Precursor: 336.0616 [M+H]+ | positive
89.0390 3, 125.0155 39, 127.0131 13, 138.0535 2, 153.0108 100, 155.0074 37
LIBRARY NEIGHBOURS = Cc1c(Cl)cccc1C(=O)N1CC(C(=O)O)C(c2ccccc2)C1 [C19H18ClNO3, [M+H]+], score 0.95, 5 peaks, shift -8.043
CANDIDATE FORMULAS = C14H13ClF3NO3 (+2.1 ppm), C8H8F3N9OS (+5.6 ppm), C7H10ClF4N7O2 (+6.7 ppm), C17H18ClNS2 (-7.7 ppm), C14H19Cl2NO2S (+8.9 ppm); 97 CHNOPSFCl formulas within 10 ppm
FORMULA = C14H13ClF3NO3
FRAGMENTS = 125.0155 C7H6Cl+
SMILES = Cc1cc(C(=O)N2CC(C(=O)O)C(C(F)(F)F)C2)ccc1Cl
INSTRUMENT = Bruker timsTOF Pro 2
COLLISION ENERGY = 40 eV
CCS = 169.0
